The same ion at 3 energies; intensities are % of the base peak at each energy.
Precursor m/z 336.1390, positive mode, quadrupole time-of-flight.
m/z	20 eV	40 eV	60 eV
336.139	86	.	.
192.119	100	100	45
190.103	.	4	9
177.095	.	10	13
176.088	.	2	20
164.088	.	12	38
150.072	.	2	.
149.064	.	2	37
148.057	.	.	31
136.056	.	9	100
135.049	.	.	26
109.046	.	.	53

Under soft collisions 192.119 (C12H15FN+) leads; under hard collisions 136.056 (C8H7FN+) leads.
adduct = [M+H]+
formula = C16H19ClFN5
smiles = Cc1cc(F)ccc1N1CCCC(Nc2ncnc(N)c2Cl)C1
